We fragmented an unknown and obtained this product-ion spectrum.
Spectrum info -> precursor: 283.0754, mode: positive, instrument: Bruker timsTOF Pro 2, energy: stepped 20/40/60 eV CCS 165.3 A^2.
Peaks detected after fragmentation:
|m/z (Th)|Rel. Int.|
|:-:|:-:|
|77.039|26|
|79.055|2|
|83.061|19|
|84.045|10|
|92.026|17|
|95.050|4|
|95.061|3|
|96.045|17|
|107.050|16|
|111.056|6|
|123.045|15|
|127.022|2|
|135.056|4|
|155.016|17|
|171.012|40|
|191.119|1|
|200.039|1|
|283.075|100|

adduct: [M+H]+
formula: C12H14N2O4S
smiles: O(C)c1ccc(S(=O)(=O)NCc2ocnc2C)cc1
